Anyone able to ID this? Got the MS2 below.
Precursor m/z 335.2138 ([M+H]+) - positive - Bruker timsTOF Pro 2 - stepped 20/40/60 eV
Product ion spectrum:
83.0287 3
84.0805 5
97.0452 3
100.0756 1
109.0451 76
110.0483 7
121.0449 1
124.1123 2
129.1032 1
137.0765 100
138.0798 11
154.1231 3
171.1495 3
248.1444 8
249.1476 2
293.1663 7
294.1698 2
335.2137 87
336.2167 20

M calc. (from [M+H]+): 335.2138 - 1.0073 = 334.2065 Da
Mass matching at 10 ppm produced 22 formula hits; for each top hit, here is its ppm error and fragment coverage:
C19H27FN2O2 +2.6 ppm, 77%
C12H24F2N8O +7.2 ppm, 77%
C14H25F3N6 -8.2 ppm, 71%
C24H27F -9.4 ppm, 71%
C17H26F4N2 +9.9 ppm, 71%
The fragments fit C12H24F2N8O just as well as C19H27FN2O2, but the true formula is C19H27FN2O2 (+2.6 ppm, RDBE 7).
Product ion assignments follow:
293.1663 C16H22FN2O2+, loss of C3H6
248.1444 C15H19FNO+, loss of morpholine (C4H9NO)
137.0765 C9H10F+, loss of C10H18N2O2
109.0451 C7H6F+, loss of C12H22N2O2; fluorobenzyl
84.0805 C5H10N+, loss of C14H18FNO2
This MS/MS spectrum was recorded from CC1CN(C(=O)C(C)(C)c2ccc(F)cc2)CC1N1CCOCC1, which has the formula C19H27FN2O2.
